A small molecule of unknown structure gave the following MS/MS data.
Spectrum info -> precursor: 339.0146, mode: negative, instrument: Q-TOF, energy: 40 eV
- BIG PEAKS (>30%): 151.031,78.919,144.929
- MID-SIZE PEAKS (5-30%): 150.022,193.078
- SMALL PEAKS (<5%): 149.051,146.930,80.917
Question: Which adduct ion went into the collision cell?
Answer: [M-H]-
Question: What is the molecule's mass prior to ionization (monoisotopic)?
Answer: 340.0223
Question: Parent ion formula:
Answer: C14H13BrFN2O2-
Question: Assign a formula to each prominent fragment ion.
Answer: 193.078 C10H10FN2O-, 151.031 C7H4FN2O-, 149.051 C8H6FN2-, 144.929 C4H2BrO-, 78.919 Br-
Question: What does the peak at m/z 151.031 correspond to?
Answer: C7H4FN2O-
Question: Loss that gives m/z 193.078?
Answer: C4H3BrO
Question: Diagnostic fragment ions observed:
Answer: 78.919 = bromide
Question: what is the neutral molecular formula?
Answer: C14H14BrFN2O2
Question: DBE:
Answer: 8
Question: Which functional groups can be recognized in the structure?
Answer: amide, aniline nitrogen, benzene ring, furan, aryl fluoride, aryl bromide
Question: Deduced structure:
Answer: c1(NC(=O)c2occc2Br)ccc(F)cc1NC(C)C
